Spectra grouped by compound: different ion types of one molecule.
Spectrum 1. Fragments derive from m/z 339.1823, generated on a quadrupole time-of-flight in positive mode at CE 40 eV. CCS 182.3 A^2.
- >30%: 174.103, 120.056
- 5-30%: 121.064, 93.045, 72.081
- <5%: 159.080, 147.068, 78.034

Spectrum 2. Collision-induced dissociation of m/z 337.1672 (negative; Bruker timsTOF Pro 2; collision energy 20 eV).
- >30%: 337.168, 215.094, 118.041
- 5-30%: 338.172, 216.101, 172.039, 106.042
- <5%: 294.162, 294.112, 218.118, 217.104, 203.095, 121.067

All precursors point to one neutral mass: 338.1750 from 339.1823 as [M+H]+, 338.1745 from 337.1672 as [M-H]-.
Formula: C19H22N4O2
Fragments: from the [M-H]- precursor, 218.118 C13H16NO2-; 215.094 C11H11N4O-; 118.041 C6H4N3-
Smiles: COc1ccc(CC(=O)NC(c2nnc3ccccn23)C(C)C)cc1
